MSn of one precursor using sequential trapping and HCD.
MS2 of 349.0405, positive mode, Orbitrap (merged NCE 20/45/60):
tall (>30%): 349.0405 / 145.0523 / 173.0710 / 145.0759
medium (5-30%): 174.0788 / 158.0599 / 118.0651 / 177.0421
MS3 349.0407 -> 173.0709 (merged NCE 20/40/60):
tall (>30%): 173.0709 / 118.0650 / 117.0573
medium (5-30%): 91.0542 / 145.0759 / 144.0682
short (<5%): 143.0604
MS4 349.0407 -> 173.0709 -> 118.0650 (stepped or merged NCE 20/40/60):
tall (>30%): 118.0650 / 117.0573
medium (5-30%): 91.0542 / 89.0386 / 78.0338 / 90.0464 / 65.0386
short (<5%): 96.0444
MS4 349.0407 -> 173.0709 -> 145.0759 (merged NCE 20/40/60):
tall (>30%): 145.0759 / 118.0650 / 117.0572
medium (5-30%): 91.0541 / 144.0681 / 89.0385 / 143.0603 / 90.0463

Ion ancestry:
C16H14ClN2O3S+ -(C6H5ClO2S)-> C10H9N2O+ -(C2HNO)-> C8H8N+
C16H14ClN2O3S+ -(C6H5ClO2S)-> C10H9N2O+ -(CO)-> C9H9N2+
Precursor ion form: [M+H]+
Formula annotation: C16H13ClN2O3S
Structure, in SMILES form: O=S(=O)(NCc1ccc(-c2ccoc2)nc1)c1ccccc1Cl
